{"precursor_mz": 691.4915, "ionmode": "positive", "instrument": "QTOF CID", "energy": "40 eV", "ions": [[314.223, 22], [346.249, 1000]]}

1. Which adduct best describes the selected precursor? [2M+H]+
2. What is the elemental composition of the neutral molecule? C20H31N3O2
3. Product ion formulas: 346.249 C20H32N3O2+
4. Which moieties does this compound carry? amide, methoxy, tertiary amine, benzene ring, piperazine
5. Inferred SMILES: COC1CCCCC1NC(=O)c1cccc(CN2CCN(C)CC2)c1
